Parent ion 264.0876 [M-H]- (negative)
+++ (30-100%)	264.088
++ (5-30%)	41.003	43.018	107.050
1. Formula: C13H15NO5
2. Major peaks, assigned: 107.050 C7H7O-, 43.018 C2H3O-, 41.003 C2HO-
3. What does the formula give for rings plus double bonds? 7
4. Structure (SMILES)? O=C(O)C1CN(C(=O)OCc2ccccc2)CCO1
5. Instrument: Orbitrap ID-X
6. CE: NCE 20
